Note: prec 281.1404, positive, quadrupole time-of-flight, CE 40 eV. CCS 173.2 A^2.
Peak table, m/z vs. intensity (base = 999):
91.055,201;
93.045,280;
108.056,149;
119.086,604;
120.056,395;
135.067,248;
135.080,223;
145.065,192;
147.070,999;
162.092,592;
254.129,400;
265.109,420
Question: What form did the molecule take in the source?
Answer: [M+H]+
Question: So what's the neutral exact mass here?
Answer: 280.1324
Question: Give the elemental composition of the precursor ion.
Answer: C16H17N4O+
Question: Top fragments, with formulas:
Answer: 265.109 C15H13N4O+, 254.129 C15H16N3O+, 162.092 C10H12NO+, 120.056 C6H6N3+, 119.086 C9H11+
Question: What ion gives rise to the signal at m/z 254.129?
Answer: C15H16N3O+
Question: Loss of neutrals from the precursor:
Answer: CHN (hydrogen cyanide) to 254.129
Question: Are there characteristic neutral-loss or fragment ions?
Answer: 91.055 = benzyl/tropylium
Question: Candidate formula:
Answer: C16H16N4O
Question: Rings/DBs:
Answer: 11
Question: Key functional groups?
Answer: phenol, nitrile, benzene ring
Question: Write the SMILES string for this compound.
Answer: Cc1cnc(N2CCc3cc(O)c(C)cc3C2)c(C#N)n1
